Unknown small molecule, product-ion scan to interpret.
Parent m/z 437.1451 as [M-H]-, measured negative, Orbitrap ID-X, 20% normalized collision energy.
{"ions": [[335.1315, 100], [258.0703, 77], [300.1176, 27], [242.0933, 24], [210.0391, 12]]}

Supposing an [M-H]- ion, M works out to 437.1451 + 1.0073 = 438.1524 Da.
116 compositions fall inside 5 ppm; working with C23H23FN4O2S (-0.5 ppm; RDBE 14).
So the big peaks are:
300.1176 C16H18N3OS-, loss of C7H4FNO
258.0703 C13H12N3OS-, loss of C10H10FNO
210.0391 C10H9FNOS-, loss of C13H13N3O
Suggested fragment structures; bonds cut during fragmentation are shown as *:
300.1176 *C(CC)SC1=Nc2ccccc2C2=NC(C(C)C)C(=O)N12
258.0703 *SC1=Nc2ccccc2C2=NC(C(C)C)C(=O)N12
210.0391 *SC(CC)C(=O)Nc1ccc(F)cc1
Final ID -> CCC(SC1=Nc2ccccc2C2=NC(C(C)C)C(=O)N12)C(=O)Nc1ccc(F)cc1 | C23H23FN4O2S
A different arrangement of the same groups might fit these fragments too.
